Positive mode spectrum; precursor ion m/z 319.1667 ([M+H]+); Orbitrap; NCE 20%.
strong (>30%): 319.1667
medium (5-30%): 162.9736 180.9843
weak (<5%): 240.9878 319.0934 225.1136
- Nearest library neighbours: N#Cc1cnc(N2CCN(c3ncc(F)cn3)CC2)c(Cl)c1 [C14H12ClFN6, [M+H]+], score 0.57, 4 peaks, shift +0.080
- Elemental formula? C18H18N6
- Propose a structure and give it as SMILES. c1cncc(-c2nc3c(c(N4CCc5cn[nH]c5C4)n2)CCC3)c1
